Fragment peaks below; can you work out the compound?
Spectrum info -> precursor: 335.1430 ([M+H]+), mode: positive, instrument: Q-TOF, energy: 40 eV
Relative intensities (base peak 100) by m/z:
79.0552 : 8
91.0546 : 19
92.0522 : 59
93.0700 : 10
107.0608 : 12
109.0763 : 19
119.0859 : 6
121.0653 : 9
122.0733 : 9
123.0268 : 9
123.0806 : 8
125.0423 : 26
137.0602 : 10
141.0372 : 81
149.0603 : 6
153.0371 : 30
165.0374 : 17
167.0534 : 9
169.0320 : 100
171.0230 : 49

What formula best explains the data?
C17H22N2O3S
Deduced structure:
CCCOc1cc(C)c(C)cc1S(=O)(=O)NCc1ccccn1
